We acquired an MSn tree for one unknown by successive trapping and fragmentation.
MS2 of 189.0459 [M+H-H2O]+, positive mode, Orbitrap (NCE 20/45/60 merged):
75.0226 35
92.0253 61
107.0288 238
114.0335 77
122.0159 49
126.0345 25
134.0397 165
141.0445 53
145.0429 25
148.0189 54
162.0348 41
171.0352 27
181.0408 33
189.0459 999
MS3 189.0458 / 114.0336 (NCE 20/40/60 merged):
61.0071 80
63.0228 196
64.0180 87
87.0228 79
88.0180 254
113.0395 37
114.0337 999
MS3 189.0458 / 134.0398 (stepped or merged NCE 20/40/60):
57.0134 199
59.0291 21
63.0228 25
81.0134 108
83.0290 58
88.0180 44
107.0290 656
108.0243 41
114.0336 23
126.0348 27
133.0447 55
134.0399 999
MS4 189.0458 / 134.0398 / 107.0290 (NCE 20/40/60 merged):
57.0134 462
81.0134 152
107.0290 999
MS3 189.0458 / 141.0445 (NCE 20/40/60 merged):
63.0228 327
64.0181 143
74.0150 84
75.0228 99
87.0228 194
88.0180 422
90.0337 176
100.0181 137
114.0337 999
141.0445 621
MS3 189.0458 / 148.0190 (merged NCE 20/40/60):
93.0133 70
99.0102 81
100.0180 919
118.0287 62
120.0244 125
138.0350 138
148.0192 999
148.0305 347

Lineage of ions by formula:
C10H6FN2O+, minus C2HNO gives C8H5FN+, minus CHN gives C7H4F+
C10H6FN2O+, minus CHFO gives C9H5N2+
C10H6FN2O+, minus C2H3N gives C8H3FNO+
FORMULA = C10H7FN2O2
SMILES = c1(F)cccc(-n2cccn2)c1C(=O)O
